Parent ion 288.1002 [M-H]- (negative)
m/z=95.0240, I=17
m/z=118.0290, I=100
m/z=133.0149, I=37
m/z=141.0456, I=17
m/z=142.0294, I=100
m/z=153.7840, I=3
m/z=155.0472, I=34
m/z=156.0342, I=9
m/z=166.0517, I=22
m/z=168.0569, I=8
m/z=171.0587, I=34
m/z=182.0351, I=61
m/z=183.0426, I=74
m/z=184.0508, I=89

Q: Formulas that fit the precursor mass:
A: C15H11N7 (-0.4 ppm), C13H20ClNO4 (-2.1 ppm), C14H15N3O4 (+4.2 ppm), C9H21FNO6P (-5.5 ppm); 32 CHNOPSFCl formulas within 10 ppm
Q: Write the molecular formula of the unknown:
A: C14H15N3O4
Q: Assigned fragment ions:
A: 184.0508 C10H6N3O-, 182.0351 C10H4N3O-, 141.0456 C9H5N2-
Q: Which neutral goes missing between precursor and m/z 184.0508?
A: C4H8O3
Q: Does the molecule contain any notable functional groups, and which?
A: alcohol, benzene ring, furan, pyrimidine
Q: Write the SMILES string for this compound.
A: C(O)C(O)(CO)CNc1ncnc2c1oc1ccccc12
Q: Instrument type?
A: Bruker timsTOF Pro 2
Q: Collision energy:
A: 60 eV
Q: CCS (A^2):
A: 177.8
